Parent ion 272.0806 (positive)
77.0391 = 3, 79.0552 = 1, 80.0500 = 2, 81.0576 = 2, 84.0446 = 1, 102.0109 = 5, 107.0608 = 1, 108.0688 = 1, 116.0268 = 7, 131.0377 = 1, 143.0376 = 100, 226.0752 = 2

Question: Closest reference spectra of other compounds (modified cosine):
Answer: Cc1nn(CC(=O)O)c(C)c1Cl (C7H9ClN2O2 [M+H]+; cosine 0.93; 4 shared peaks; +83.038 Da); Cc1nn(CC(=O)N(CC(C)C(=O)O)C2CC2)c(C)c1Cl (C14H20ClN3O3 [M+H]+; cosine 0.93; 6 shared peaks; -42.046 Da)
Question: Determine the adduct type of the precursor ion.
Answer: [M+H]+
Question: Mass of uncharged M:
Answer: 271.0724
Question: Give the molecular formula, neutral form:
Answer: C11H14ClN3O3
Question: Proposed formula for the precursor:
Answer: C11H15ClN3O3+
Question: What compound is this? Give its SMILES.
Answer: Cc1nn(CC(=O)NC2(C(=O)O)CC2)c(C)c1Cl
Question: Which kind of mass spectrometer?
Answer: Bruker timsTOF Pro 2
Question: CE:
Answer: 40 eV
Question: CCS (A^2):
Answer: 156.2
